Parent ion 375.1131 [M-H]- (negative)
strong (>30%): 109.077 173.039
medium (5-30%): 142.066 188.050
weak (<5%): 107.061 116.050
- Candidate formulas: C17H20N4O4S (-0.4 ppm), C13H16N10O2S (+6.7 ppm), C20H22FO4P (-9.6 ppm); 128 CHNOPSFCl formulas within 10 ppm
- Suggest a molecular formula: C17H20N4O4S
- Peak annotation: 188.050 C6H10N3O2S-, 173.039 C6H9N2O2S-, 142.066 C10H8N-, 109.077 C6H9N2-
- Propose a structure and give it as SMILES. Cc1nn(C)c(C)c1S(=O)(=O)NC(Cc1c[nH]c2ccccc12)C(=O)O
- Which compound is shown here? 3-(1H-indol-3-yl)-2-(1,3,5-trimethyl-1H-pyrazole-4-sulfonamido)propanoic acid
- Instrument: Bruker timsTOF Pro 2
- Collision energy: 40 eV
- CCS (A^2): 186.5
